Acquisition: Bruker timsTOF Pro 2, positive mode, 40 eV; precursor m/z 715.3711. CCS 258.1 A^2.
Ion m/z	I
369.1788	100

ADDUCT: [2M+Na]+
FORMULA: C19H26N2O4
PRECURSOR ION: C38H52N4NaO8+
FRAGMENTS: 369.1788 C19H26N2NaO4+
